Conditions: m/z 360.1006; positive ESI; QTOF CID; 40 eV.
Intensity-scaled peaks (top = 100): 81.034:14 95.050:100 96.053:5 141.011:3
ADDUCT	[M+H]+
CANDIDATE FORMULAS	C9H18F5N3O4S (-1.4 ppm), C19H18ClNO4 (+2.5 ppm), C13H16F2N5O3P (-7.1 ppm), C14H16ClF2N5O2 (-7.6 ppm); 108 CHNOPSFCl formulas within 10 ppm
FORMULA	C19H18ClNO4
SMILES	Cc1ccc(CN(Cc2ccco2)C(=O)COc2ccccc2Cl)o1
